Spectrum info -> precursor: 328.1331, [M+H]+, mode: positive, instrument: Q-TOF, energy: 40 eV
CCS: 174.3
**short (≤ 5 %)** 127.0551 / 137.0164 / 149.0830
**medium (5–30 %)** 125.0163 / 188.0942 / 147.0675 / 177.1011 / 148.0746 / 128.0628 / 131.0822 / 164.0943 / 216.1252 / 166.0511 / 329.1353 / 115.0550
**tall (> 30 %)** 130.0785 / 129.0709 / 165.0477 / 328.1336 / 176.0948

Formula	C17H18ClN5
Fragments	165.0477 C10H10Cl+, 130.0785 C10H10+, 129.0709 C10H9+
Smiles	c1nn(C)c2nc(C)nc(N3CCCC3c3ccc(Cl)cc3)c12
